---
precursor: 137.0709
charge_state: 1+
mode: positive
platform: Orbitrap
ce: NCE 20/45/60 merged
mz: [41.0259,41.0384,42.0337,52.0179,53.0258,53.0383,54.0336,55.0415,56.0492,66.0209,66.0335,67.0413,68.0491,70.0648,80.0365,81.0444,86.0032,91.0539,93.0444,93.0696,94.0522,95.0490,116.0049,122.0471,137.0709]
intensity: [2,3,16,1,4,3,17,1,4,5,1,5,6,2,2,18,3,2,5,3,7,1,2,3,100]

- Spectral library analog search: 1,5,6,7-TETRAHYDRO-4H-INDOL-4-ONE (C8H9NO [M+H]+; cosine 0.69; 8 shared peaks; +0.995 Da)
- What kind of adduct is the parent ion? [M+H-H2O]+
- Which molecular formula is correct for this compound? C7H10N2O2
- Loss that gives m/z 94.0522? C2H3O
- Output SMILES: CCc1cc(C(=O)O)nn1C
